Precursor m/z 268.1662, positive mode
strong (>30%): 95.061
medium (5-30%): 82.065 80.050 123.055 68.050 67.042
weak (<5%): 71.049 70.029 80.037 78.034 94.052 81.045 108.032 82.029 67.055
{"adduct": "[M+H]+", "formula": "C13H21N3O3", "smiles": "COCC1CC(OC)CN1C(=O)Cc1ccnn1C", "instrument": "Bruker timsTOF Pro 2", "collision_energy": "60 eV", "ccs": "163.1"}
